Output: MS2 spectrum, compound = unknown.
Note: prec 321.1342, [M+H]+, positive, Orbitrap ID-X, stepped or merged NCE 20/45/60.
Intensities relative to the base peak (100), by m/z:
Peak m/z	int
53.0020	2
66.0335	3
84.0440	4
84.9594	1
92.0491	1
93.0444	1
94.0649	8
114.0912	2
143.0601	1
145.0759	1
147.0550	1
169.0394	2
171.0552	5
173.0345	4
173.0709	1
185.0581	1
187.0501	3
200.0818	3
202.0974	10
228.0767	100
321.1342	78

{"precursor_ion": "C18H17N4O2+", "fragments": "228.0767 C12H10N3O2+, 202.0974 C11H12N3O+, 171.0552 C10H7N2O+, 94.0649 C6H8N+", "formula": "C18H16N4O2", "smiles": "Cn1nc(-c2cccc(NC(=O)Nc3ccccc3)c2)ccc1=O"}
